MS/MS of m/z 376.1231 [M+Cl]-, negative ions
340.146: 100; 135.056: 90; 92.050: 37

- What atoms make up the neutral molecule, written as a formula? C19H20FN3O2
- Annotated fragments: 340.146 C19H19FN3O2-, 135.056 C7H7N2O-, 92.050 C6H6N-
- Suggested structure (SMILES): NC(=O)c1ccc(NC(=O)N2CCCC2Cc2ccc(F)cc2)cc1
- Instrument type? Orbitrap ID-X
- Energy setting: NCE 15/20/60 merged
